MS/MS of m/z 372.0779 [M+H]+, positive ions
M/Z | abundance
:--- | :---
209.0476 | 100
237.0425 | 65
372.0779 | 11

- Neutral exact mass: 371.0707
- Candidate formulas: C15H18ClN3O4S (-0.1 ppm), C9H17ClF3N3O7 (-0.2 ppm), C10H15F2N5O6S (-1.3 ppm), C10H21ClF3N3O2S2 (-2.6 ppm), C11H11F2N9O2S (-4.9 ppm); 75 CHNOPSFCl formulas within 5 ppm
- Based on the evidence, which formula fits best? C15H18ClN3O4S
- Assigned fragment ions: 237.0425 C11H10ClN2O2+; 209.0476 C10H10ClN2O+
- Mass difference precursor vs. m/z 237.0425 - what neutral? C4H9NO2S
- What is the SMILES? c1cc(Cl)cc(N2CCN(CC(=O)NC3CCS(=O)(=O)C3)C2=O)c1
- Instrument: Orbitrap ID-X
- Energy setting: NCE 20%
